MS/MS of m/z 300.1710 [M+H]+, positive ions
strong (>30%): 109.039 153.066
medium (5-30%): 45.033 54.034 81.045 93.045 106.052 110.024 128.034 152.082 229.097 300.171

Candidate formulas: C9H23ClFN7O (+0.2 ppm), C8H23FN7O2P (+0.8 ppm), C10H21N9S (-1.1 ppm), C17H21N3O2 (+1.2 ppm); 12 CHNOPSFCl formulas within 5 ppm. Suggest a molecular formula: C17H21N3O2. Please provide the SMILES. CCC1CN(c2ccccc2)CCN1C(=O)c1coc(C)n1. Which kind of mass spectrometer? Orbitrap ID-X, MSn scans merged into one pseudo-MS2. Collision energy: stepped or merged NCE 20/30/40/45/60.
